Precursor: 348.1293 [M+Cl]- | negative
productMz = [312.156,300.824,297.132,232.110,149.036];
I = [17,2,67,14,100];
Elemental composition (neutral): C15H21F2N3O2. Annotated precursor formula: C15H21ClF2N3O2-. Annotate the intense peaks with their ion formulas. 312.156 C15H20F2N3O2-, 297.132 C14H17F2N3O2-, 232.110 C12H14N3O2-, 149.036 C7H5N2O2-. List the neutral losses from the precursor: ClH (hydrogen chloride) to 312.156. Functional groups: amide; methoxy; tertiary amine; pyridine; piperidine. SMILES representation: COc1ccc(NC(=O)C2CCN(CC(F)F)CC2)c(C)n1. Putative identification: 1-(2,2-difluoroethyl)-N-(6-methoxy-2-methylpyridin-3-yl)piperidine-4-carboxamide. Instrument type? Bruker timsTOF Pro 2. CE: 40 eV. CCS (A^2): 259.8.
